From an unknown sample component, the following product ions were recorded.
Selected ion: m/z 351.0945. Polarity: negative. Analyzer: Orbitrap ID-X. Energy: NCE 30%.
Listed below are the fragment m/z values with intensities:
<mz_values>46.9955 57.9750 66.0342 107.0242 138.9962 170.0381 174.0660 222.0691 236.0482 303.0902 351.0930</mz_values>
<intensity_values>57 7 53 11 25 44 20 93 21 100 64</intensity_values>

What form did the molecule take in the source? [M-H]-. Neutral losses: CH4S (methanethiol) to 303.0902. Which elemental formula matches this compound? C15H20N4O2S2. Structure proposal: CSCCC(C(=O)Nc1nnc(C2CCCO2)s1)n1cccc1.
